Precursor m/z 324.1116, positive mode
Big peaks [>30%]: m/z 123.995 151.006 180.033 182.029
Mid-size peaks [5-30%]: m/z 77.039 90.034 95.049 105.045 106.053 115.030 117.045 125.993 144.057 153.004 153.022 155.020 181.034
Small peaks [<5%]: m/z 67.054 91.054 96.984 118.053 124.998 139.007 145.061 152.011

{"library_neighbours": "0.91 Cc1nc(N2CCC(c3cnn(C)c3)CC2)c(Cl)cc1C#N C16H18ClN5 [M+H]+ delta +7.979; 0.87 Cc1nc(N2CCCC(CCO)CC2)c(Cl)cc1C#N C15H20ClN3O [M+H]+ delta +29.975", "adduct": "[M+H]+", "formula": "C15H18ClN3O3", "smiles": "Cc1nc(NCC(C(=O)O)C2CCOCC2)c(Cl)cc1C#N", "instrument": "Bruker timsTOF Pro 2", "collision_energy": "60 eV", "ccs": "176.6"}
